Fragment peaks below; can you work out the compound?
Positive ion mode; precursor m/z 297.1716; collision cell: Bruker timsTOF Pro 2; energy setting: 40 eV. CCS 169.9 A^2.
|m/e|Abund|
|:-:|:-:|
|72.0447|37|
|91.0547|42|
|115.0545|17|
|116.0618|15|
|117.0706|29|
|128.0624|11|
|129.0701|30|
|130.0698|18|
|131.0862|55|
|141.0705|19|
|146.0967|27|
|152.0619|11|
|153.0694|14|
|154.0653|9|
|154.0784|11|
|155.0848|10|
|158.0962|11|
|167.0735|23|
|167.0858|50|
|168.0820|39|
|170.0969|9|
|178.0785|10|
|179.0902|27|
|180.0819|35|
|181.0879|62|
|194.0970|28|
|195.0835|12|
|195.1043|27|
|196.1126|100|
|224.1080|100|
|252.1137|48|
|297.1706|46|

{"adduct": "[M+H]+", "neutral_mass": "296.1637", "precursor_ion": "C17H21N4O+", "fragments": "252.1137 C15H14N3O+, 131.0862 C10H11+, 129.0701 C10H9+, 91.0547 C7H7+, 72.0447 C3H6NO+", "neutral_losses": "C2H7N (dimethylamine or ethylamine) to 252.1137", "diagnostic_ions": "91.0547 = benzyl/tropylium", "formula": "C17H20N4O", "rdbe": "10", "groups": "amide; benzene ring", "smiles": "CN(C)C(=O)c1ccc(N2CCc3ccccc3CC2)nn1", "name": "N,N-dimethyl-6-(2,3,4,5-tetrahydro-1H-3-benzazepin-3-yl)pyridazine-3-carboxamide"}
